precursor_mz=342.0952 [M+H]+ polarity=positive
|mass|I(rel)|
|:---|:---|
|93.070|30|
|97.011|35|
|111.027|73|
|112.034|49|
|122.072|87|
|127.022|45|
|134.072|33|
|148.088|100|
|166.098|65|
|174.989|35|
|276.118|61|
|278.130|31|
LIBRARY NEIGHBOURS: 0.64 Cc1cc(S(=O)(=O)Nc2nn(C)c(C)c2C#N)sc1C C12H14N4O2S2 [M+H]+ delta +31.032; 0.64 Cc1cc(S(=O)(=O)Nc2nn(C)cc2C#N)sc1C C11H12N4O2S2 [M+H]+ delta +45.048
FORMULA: C14H19N3O3S2
PRECURSOR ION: C14H20N3O3S2+
RDBE: 7
SMILES: Cc1cc(S(=O)(=O)Nc2cc(C3CCOCC3)[nH]n2)sc1C
INSTRUMENT: Bruker timsTOF Pro 2
COLLISION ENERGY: 40 eV
CCS: 182.9
